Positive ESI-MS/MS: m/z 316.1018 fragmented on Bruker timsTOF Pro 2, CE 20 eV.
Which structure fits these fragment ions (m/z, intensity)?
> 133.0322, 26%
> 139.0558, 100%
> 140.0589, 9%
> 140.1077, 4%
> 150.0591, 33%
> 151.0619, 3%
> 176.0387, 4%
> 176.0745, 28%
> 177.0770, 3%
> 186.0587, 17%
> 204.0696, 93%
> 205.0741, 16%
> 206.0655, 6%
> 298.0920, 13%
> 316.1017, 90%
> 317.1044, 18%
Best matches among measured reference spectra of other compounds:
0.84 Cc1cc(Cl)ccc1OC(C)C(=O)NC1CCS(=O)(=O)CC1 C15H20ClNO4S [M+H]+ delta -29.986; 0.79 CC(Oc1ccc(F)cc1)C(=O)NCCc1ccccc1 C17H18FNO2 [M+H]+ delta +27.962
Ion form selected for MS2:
[M+H]+
Neutral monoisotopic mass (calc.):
315.0941
Which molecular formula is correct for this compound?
C14H18FNO4S
Molecular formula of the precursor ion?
C14H19FNO4S+
MS2 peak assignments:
186.0587 C8H12NO2S+; 176.0745 C7H14NO2S+; 150.0591 C5H12NO2S+; 139.0558 C8H8FO+; 133.0322 C5H9O2S+
If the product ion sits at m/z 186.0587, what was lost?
C6H7FO2
Inferred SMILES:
CC(Oc1cccc(F)c1)C(=O)NCC1CCS(=O)(=O)C1
